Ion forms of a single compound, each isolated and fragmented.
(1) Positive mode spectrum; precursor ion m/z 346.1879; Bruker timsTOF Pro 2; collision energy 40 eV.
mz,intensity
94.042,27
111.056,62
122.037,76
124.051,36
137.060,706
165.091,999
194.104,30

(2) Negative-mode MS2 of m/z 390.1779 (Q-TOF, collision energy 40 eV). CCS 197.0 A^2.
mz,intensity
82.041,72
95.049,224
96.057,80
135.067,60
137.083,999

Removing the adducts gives 345.1806 from 346.1879 as [M+H]+, 345.1797 from 390.1779 as [M+HCOO]-.
formula: C17H23N5O3
fragments: from the [M+HCOO]- precursor, 137.083 C6H9N4-, 135.067 C6H7N4-, 96.057 C4H6N3-, 95.049 C6H7O-, 82.041 C3H4N3-
smiles: CCOc1cc(CNC(=O)N2CCn3nc(C)nc3C2)ccc1OC
